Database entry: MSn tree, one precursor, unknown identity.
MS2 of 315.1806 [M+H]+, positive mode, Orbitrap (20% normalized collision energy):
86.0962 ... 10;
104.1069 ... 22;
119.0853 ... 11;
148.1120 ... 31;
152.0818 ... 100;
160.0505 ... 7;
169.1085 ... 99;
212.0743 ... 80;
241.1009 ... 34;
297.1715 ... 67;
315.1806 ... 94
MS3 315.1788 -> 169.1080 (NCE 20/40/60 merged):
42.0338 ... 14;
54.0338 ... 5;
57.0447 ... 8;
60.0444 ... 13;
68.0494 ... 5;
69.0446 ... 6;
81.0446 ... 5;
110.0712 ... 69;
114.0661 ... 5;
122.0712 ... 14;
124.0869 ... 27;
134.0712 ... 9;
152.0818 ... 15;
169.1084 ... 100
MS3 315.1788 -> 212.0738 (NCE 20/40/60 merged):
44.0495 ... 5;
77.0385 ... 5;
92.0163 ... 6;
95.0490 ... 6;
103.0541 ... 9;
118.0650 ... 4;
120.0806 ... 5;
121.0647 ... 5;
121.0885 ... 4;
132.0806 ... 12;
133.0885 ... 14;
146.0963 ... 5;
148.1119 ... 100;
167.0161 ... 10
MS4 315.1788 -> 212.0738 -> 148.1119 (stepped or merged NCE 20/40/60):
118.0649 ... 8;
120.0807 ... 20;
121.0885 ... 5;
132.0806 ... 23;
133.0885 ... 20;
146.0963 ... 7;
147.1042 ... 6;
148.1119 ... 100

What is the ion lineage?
C17H23N4O2+ -(C10H10O)-> C7H13N4O+
Formula: C17H22N4O2
Smiles: Cc1nc(C2COCC2NC(=O)Cc2ccc(C)c(C)c2)n[nH]1
